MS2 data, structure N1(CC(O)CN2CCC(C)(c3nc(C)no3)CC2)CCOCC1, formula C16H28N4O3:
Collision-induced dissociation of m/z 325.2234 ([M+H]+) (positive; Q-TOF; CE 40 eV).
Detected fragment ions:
Strong (> 30 %): m/z 100.076 [C5H10NO+]	144.102 [C7H14NO2+]	194.129 [C10H16N3O+]	238.155 [C12H20N3O2+]
Medium (5–30 %): m/z 69.045 [C3H5N2+]	110.097 [C7H12N+]
CCS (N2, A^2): 178.9
